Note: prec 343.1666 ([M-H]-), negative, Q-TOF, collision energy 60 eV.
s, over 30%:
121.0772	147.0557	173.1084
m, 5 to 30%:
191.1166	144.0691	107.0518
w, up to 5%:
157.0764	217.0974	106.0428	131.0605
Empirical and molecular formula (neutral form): C19H24N2O4
Identify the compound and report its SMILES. CCCC(=O)Nc1cccc(NC(=O)C2CC=CCC2C(=O)O)c1C
